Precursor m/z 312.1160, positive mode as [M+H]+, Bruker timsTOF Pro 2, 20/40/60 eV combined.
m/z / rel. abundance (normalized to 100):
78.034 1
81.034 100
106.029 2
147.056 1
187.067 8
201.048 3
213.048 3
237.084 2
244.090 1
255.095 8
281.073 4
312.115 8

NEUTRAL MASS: 311.1081
PRECURSOR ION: C14H16F2N3O3+
FORMULA: C14H15F2N3O3
RDBE: 8
SMILES: CN(Cc1ccco1)C(=O)Nc1cccc(OCC(F)F)n1
